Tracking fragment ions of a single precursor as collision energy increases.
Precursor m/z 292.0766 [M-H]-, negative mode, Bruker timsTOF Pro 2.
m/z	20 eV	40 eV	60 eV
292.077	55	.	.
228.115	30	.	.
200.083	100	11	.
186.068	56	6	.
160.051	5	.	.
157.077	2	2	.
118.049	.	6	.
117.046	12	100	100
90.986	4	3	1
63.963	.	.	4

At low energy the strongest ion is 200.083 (C11H10N3O-), but at high energy 117.046 (C7H5N2-) outgrows it.
- Which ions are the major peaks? 228.115 C13H14N3O-, 200.083 C11H10N3O-, 186.068 C10H8N3O-, 117.046 C7H5N2-
- What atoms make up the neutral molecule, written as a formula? C13H15N3O3S
- Output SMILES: CC1CN(C(=O)c2n[nH]c3ccccc23)CCS1(=O)=O
